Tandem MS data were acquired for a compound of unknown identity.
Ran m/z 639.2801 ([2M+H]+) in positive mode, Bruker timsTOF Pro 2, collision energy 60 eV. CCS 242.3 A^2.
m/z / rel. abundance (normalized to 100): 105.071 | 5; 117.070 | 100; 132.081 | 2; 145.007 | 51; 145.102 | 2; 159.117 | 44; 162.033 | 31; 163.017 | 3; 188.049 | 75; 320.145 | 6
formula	C16H21N3O2S
smiles	CC1CC(c2ccccc2)C(C)N1S(=O)(=O)c1cn(C)cn1
